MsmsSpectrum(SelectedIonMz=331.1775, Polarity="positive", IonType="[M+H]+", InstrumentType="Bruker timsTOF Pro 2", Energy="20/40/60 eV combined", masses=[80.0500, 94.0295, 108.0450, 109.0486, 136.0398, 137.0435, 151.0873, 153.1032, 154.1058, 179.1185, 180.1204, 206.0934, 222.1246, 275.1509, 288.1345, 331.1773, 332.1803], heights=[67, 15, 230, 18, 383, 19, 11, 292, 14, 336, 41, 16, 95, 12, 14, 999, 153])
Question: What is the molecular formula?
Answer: C17H22N4O3
Question: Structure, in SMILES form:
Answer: CCc1nnc(C2CCCN(C(=O)c3ncoc3C3CC3)C2C)o1
